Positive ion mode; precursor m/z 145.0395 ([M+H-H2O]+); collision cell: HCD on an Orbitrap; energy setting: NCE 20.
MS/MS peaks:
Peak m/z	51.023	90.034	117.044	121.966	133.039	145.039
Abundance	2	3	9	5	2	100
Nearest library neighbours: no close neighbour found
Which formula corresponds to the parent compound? C8H6N2O2
What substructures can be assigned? carboxylic acid
Candidate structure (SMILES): O=C(O)c1ccc2cccnn12
